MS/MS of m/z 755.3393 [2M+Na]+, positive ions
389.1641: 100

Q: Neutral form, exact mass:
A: 366.1744
Q: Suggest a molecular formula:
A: C22H23FN2O2
Q: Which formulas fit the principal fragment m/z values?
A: 389.1641 C22H23FN2NaO2+
Q: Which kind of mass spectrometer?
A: Bruker timsTOF Pro 2
Q: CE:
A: 40 eV
Q: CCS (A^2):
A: 262.5
